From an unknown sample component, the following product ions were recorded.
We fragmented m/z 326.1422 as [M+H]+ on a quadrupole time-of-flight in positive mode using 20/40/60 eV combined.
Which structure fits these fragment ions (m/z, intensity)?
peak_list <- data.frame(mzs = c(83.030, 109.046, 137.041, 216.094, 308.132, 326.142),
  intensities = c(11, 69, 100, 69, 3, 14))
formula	C17H16FN5O
groups	amide; benzene ring; pyrazole; aryl fluoride
name	3-fluoro-5-methyl-N-[3-methyl-1-(6-methylpyridazin-3-yl)-1H-pyrazol-5-yl]benzamide
smiles	Cc1cc(F)cc(C(=O)Nc2cc(C)nn2-c2ccc(C)nn2)c1
